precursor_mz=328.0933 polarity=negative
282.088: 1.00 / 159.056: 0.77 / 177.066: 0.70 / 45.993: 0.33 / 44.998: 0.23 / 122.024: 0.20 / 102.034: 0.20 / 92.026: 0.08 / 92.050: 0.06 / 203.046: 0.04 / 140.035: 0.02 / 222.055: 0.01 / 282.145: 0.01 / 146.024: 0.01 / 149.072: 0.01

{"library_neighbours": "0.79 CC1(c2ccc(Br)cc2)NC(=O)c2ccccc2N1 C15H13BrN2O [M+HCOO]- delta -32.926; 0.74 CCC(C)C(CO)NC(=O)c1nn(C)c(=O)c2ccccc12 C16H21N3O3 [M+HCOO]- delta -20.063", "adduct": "[M+HCOO]-", "neutral_mass": "283.0957", "candidate_formulas": "C15H13N3O3 (-2.1 ppm), C10H22ClN3S2 (+2.6 ppm), C8H13N9OS (-4.5 ppm); 14 CHNOPSFCl formulas within 5 ppm", "formula": "C15H13N3O3", "smiles": "CN1C(=O)c2ccccc2NC1c1ccc([N+](=O)[O-])cc1", "instrument": "Orbitrap ID-X", "collision_energy": "stepped or merged NCE 15/20/60"}
